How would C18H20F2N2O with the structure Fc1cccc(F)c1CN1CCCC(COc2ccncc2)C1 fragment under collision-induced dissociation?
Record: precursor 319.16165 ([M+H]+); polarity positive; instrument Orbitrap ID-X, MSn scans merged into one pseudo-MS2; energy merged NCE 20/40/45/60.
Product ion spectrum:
>30%: 127.03525 [C7H5F2+] / 319.16132 [C18H21F2N2O+]
5-30%: 57.01343 / 101.01961 / 170.07763 [C9H10F2N+] / 222.07269 / 224.12451 [C13H16F2N+]
<5%: 81.01338 / 96.08065 [C6H10N+] / 98.09629 [C6H12N+] / 107.02903 [C7H4F+] / 191.11786 [C11H15N2O+]
